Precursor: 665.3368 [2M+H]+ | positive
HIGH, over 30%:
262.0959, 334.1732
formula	C20H20N4O
smiles	CN(C)C1CN(C(=O)c2cc(-c3ccncc3)nc3ccccc23)C1
instrument	Bruker timsTOF Pro 2
collision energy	60 eV
ccs	271.6
